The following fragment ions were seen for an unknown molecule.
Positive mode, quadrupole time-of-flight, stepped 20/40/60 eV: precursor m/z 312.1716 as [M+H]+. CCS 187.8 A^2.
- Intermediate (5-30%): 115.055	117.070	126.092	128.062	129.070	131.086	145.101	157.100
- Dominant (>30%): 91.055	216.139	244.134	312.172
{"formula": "C18H21N3O2", "smiles": "O=C(c1ccc(Cn2ccnc2)cc1)N1CCOCC1C1CC1"}
